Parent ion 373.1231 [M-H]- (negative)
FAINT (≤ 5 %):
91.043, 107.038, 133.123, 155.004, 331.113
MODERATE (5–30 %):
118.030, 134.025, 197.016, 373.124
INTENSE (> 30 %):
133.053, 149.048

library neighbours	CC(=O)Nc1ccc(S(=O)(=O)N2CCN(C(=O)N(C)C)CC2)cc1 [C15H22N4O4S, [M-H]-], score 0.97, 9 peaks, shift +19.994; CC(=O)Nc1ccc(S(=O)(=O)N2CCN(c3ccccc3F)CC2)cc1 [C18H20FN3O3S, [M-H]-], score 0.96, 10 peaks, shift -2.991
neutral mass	374.1300
candidate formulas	C19H28ClFS2 (-0.3 ppm), C19H22N2O4S (+0.9 ppm), C14H25F3N2O2S2 (-1.5 ppm), C14H29Cl2N2O3P (+2.9 ppm), C15H22N2O9 (-5.8 ppm); 115 CHNOPSFCl formulas within 10 ppm
formula	C19H22N2O4S
groups	amide, methoxy, sulfonamide, benzene ring, pyrrolidine
smiles	C1C(c2ccc(OC)cc2)CCN1S(=O)(=O)c1ccc(NC(C)=O)cc1
instrument	Bruker timsTOF Pro 2
collision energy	40 eV
ccs	181.5
